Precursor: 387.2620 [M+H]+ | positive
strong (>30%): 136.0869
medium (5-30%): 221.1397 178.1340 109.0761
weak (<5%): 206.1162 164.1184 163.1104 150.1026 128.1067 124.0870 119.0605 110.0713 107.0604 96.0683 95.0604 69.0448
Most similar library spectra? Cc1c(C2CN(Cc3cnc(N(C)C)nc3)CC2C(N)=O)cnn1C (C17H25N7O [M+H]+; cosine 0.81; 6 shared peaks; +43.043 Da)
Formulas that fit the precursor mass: C19H30N8O (+1.2 ppm), C17H35N6O2P (-3.1 ppm), C18H35ClN6O (-3.5 ppm), C24H32F2N2 (+3.5 ppm), C13H32F2N8O3 (-4.7 ppm); 16 CHNOPSFCl formulas within 5 ppm
Provide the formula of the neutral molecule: C19H30N8O
Propose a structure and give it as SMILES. CN(C)c1ncc(CN(C)C(=O)NC2CCCN(c3cc(C)nn3C)C2)cn1
Which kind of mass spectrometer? Orbitrap ID-X
Collision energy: NCE 60%
